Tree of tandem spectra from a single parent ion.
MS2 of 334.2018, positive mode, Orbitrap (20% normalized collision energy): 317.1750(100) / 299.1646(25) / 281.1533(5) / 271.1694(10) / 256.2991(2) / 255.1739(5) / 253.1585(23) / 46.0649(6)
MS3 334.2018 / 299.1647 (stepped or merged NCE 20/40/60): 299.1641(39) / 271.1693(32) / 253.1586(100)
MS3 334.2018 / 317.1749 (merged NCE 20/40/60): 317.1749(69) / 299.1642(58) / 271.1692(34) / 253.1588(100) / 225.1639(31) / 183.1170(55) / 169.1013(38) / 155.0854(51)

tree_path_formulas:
C19H28NO4+, minus H5NO gives C19H23O3+
C19H28NO4+, minus H3N gives C19H25O4+
ADDUCT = [M+NH4]+
FORMULA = C19H24O4
CLASS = Carboxylic acids and derivatives / Dicarboxylic acids and derivatives
SMILES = C=CC1(C)C=C2C(=O)OC(=O)C3=C(CCCC3(C)C)C2(O)CC1
